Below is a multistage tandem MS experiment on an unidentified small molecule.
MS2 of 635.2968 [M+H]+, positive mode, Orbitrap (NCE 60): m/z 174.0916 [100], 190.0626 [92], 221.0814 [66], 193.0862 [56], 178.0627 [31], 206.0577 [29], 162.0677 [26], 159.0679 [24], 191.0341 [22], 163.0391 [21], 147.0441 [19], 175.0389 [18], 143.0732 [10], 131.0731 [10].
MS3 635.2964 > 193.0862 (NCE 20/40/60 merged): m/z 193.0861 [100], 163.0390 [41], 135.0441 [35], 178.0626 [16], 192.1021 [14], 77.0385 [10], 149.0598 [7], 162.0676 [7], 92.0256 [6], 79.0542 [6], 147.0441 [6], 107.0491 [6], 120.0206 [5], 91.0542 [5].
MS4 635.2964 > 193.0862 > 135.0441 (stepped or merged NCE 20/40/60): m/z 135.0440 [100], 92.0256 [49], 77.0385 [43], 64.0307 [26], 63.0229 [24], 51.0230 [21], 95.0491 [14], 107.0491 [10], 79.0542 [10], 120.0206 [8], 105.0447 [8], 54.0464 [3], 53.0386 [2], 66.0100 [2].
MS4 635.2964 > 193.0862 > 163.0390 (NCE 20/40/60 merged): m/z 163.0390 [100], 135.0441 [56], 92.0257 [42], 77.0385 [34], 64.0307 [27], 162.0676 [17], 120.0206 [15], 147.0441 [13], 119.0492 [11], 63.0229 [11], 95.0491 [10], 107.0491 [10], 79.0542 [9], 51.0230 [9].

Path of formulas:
C35H43N2O9+ -(C24H30N2O6)-> C11H13O3+ -(C3H6O)-> C8H7O2+
C35H43N2O9+ -(C24H30N2O6)-> C11H13O3+ -(C2H6)-> C9H7O3+
Candidate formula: C35H42N2O9
What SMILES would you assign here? C12CC3c4[nH]c5cc(OC)ccc5c4CCN3CC1CC(OC(=O)C=Cc1cc(OC)c(OC)c(OC)c1)C(OC)C2C(=O)OC
What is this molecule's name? rescinnamine
What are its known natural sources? Rauvolfia serpentina, Vinca major, Rauvolfia mannii, Rauvolfia volkensii and others
